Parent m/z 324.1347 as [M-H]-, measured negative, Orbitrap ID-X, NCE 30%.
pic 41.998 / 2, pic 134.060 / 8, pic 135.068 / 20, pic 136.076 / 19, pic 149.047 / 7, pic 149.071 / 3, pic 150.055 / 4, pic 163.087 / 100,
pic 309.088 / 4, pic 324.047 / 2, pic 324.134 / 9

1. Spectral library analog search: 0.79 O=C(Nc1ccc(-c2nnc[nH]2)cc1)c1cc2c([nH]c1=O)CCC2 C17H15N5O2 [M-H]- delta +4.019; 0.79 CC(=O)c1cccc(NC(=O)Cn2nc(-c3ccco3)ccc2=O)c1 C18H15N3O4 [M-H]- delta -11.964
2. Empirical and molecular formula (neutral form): C18H19N3O3
3. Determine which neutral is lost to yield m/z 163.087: C9H7NO2
4. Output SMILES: CC(=O)c1ccc(NC(=O)Cn2nc3c(cc2=O)CCCC3)cc1
